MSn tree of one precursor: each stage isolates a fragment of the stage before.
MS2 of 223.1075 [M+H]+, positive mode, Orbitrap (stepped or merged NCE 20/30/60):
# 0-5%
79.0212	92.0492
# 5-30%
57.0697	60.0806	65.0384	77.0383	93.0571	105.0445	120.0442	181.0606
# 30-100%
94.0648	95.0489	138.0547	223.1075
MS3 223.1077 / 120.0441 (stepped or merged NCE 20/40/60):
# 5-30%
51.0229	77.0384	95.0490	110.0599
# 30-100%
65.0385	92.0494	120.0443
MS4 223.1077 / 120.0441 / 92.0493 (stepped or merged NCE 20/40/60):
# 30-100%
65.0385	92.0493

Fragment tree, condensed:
C11H15N2O3+, minus C4H9NO2 gives C7H6NO+, minus CO gives C6H6N+
1. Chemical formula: C11H14N2O3
2. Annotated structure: CC(C)NC(=O)Nc1ccc(C(=O)O)cc1
